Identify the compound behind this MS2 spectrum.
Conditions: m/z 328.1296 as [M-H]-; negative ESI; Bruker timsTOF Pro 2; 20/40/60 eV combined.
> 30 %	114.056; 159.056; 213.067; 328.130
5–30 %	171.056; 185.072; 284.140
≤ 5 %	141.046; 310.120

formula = C17H19N3O4
smiles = O=C(O)C1CCCN1C(=O)CCCc1nc2ccccc2c(=O)[nH]1
name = (2R)-1-[4-(4-oxo-3,4-dihydroquinazolin-2-yl)butanoyl]pyrrolidine-2-carboxylic acid
